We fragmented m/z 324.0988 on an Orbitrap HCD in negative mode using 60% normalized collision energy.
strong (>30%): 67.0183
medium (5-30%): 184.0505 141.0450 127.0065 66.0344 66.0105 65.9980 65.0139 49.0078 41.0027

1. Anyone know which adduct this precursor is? [M-H]-
2. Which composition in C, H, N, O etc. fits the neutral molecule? C17H15N3O4
3. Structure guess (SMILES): c1nn(-c2ccccc2)c(NC(=O)c2ccco2)c1C(=O)OCC
